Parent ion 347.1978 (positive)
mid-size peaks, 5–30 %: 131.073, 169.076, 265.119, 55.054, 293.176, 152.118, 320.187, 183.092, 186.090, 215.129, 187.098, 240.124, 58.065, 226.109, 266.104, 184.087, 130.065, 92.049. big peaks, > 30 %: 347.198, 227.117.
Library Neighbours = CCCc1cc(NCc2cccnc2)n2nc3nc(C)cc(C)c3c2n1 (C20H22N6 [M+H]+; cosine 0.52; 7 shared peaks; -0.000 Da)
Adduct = [M+H]+
Neutral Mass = 346.1906
Formula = C20H22N6
Smiles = Cc1ccc(C)c(-n2ncc3c2ncn2nc(C4CCCCC4)nc32)c1
Instrument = Orbitrap ID-X
Collision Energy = NCE 60%
